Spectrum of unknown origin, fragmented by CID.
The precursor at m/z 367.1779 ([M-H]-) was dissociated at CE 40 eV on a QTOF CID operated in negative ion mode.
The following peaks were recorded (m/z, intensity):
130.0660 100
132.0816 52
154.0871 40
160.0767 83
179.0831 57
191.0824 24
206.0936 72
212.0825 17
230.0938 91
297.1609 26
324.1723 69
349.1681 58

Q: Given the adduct [M-H]-, what is the neutral mass? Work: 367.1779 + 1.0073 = 368.1852 Da.
Note: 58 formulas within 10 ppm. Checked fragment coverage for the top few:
C20H24N4O3 +0.9 ppm, 100%
C13H24N10OS -1.0 ppm, 100%
C14H25N8O2P +3.7 ppm, 100%
Fragment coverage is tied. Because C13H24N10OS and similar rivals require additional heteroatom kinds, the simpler C20H24N4O3 is chosen (+0.9 ppm; RDBE 11).
With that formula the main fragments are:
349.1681 C20H21N4O2-, loss of water (H2O)
324.1723 C19H22N3O2-, loss of isocyanic acid (CHNO)
230.0938 C12H12N3O2-, loss of C8H11NO
206.0936 C10H12N3O2-, loss of C10H11NO
130.0660 C9H8N-, loss of C11H15N3O3
Substructures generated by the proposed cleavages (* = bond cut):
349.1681 *c1cn(-c2ccccc2CC)nc1C(=O)N1CC2CCCC2C1C(N)=O
324.1723 *C1C2CCCC2CN1C(=O)c1nn(-c2ccccc2CC)cc1O
230.0938 *N(*)C(=O)c1nn(-c2ccccc2CC)cc1O
This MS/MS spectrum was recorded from C(=O)(c1nn(-c2ccccc2CC)cc1O)N1CC2CCCC2C1C(N)=O, which has the formula C20H24N4O3.
